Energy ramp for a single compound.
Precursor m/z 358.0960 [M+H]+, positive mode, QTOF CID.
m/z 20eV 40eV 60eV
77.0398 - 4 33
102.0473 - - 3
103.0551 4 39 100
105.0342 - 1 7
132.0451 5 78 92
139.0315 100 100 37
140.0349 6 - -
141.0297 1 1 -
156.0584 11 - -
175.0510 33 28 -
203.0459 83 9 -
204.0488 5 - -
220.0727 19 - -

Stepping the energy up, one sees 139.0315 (C8H8Cl+) lose its lead to 103.0551 (C8H7+).
Fragments	203.0459 C10H7N2O3+, 175.0510 C9H7N2O2+, 156.0584 C8H11ClN+, 139.0315 C8H8Cl+, 132.0451 C8H6NO+, 103.0551 C8H7+, 77.0398 C6H5+
Formula	C18H16ClN3O3
Smiles	CC(NC(=O)Cn1c(=O)[nH]c(=O)c2ccccc21)c1ccccc1Cl
